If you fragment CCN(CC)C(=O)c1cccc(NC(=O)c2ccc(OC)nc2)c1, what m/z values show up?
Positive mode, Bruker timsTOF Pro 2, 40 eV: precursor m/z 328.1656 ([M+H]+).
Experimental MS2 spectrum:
(95.0130, 4) | (108.0446, 4) | (136.0397, 100) | (184.0637, 4) | (200.0711, 4) | (212.0584, 4) | (227.0821, 11) | (255.0770, 33)
